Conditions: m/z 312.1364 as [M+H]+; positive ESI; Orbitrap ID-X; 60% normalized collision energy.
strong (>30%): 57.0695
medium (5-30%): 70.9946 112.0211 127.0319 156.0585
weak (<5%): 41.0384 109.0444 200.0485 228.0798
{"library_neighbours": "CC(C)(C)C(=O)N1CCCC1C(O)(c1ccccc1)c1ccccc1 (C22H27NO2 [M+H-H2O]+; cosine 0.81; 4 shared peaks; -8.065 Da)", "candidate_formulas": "C15H14FN7 (-1.1 ppm), C9H22ClN7OS (-1.2 ppm), C14H24ClF2NS (+1.7 ppm), C14H21N3O3S (-4.0 ppm), C12H15F2N7O (-4.8 ppm); 18 CHNOPSFCl formulas within 5 ppm", "formula": "C14H21N3O3S", "diagnostic_ions": "57.0695 = butyl cation", "groups": "amide; carbamate; thiazole", "smiles": "CCOC(=O)N1CCc2nc(NC(=O)C(C)(C)C)sc2C1"}
